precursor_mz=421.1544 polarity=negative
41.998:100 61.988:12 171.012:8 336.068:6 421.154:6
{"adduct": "[M-H]-", "candidate_formulas": "C13H27N8O4PS (+0.8 ppm), C19H26N4O5S (-1.7 ppm), C12H23F5N8OS (-4.5 ppm); 92 CHNOPSFCl formulas within 5 ppm", "formula": "C19H26N4O5S", "rdbe": "9", "groups": "amide, sulfone, methoxy, tertiary amine, benzene ring, pyrrolidine", "name": "N-[(1-ETHYLPYRROLIDIN-2-YL)METHYL]-3-[2-(4-METHOXYBENZENESULFONYL)ETHYL]-1,2,4-OXADIAZOLE-5-CARBOXAMIDE", "smiles": "CCN1CCCC1CNC(=O)c1nc(CCS(=O)(=O)c2ccc(OC)cc2)no1", "instrument": "Orbitrap ID-X", "collision_energy": "NCE 15"}
